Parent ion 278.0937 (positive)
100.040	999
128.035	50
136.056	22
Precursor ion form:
[M+H]+
Give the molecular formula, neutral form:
C13H12FN3O3
Write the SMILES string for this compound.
C1(=O)OCCN1Cc1nc(-c2ccc(C)c(F)c2)no1
Instrument:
Bruker timsTOF Pro 2
Energy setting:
stepped 20/40/60 eV
CCS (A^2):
160.9
